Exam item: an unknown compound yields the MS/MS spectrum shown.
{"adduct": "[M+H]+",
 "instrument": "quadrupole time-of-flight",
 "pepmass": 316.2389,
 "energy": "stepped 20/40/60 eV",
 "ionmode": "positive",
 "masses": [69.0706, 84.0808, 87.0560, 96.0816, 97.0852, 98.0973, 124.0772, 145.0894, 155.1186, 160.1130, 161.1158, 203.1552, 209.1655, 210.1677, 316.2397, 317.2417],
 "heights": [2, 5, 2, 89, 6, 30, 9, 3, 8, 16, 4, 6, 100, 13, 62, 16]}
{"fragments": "209.1655 C12H21N2O+; 203.1552 C13H19N2+; 160.1130 C11H14N+; 155.1186 C8H15N2O+; 124.0772 C7H10NO+; 98.0973 C6H12N+; 96.0816 C6H10N+; 84.0808 C5H10N+", "formula": "C19H29N3O", "groups": "amide, tertiary amine, aniline nitrogen, benzene ring, piperidine", "smiles": "Cc1ccc(NC2CCN(CC(=O)NC3CCCC3)CC2)cc1", "name": "N-cyclopentyl-2-{4-[(4-methylphenyl)amino]piperidin-1-yl}acetamide"}
